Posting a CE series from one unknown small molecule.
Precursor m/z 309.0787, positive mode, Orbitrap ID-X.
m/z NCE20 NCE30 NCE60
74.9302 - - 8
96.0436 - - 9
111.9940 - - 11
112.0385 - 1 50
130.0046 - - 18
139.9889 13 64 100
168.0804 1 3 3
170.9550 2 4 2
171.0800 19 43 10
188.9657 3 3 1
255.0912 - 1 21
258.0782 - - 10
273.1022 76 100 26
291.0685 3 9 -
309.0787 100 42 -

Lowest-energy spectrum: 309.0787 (C18H14ClN2O+) on top. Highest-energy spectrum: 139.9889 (C6H3ClNO+) on top.
Note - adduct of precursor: [M+H]+. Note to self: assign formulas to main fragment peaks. 273.1022 C18H13N2O+; 255.0912 C18H11N2+; 139.9889 C6H3ClNO+; 111.9940 C5H3ClN+. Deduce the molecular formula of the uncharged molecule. C18H13ClN2O. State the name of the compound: 2-chloro-N-(1,2-dihydroacenaphthylen-5-yl)pyridine-3-carboxamide. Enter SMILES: O=C(Nc1ccc2c3c(cccc13)CC2)c1cccnc1Cl.
